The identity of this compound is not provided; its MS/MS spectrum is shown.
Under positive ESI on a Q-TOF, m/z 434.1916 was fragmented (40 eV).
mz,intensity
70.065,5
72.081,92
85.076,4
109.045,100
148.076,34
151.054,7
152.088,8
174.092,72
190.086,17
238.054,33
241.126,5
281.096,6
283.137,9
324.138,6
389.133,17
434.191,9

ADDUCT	[M+H]+
FORMULA	C22H28FN3O3S
SMILES	CC(=O)N1c2ccc(S(=O)(=O)N(CCN(C)C)Cc3ccccc3F)cc2CC1C
